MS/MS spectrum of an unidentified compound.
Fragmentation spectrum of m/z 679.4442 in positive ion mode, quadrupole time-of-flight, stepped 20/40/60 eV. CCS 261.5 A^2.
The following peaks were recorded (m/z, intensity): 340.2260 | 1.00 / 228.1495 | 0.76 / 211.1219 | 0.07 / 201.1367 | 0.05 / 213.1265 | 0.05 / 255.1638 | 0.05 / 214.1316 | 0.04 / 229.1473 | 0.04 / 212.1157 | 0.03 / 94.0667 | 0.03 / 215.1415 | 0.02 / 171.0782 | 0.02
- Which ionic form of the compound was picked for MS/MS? [2M+H]+
- MolecularFormula: C18H25N7
- Report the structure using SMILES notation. CCCc1c(NCc2nnnn2C(C)C)cnn1-c1ccccc1C
